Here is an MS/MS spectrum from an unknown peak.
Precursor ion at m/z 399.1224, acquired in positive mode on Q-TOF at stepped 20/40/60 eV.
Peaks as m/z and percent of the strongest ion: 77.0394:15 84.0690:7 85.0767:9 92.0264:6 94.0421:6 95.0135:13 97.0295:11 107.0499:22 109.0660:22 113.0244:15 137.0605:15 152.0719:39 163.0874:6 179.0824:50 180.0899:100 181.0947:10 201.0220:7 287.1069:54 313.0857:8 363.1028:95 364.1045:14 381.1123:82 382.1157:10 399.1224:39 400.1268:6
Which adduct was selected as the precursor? [M+H]+. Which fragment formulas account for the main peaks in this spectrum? 381.1123 C17H21N2O6S+; 363.1028 C17H19N2O5S+; 180.0899 C9H12N2O2+. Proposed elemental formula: C17H22N2O7S. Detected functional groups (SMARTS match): carboxylic acid, amide, methoxy, sulfonamide, benzene ring, piperazine. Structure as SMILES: COc1ccc(OC)c(S(=O)(=O)N2CCN(C(=O)C3(C(=O)O)CC3)CC2)c1.
